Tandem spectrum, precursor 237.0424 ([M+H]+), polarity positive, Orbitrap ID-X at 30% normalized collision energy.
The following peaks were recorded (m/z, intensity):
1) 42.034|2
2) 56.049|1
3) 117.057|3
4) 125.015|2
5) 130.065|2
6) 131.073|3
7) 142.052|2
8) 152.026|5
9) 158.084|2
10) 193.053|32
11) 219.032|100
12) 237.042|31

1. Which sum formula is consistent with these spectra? C11H9ClN2O2
2. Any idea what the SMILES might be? Cn1cc(C(=O)O)c(-c2ccccc2Cl)n1
3. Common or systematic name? 3-(2-chlorophenyl)-1-methyl-1H-pyrazole-4-carboxylic acid
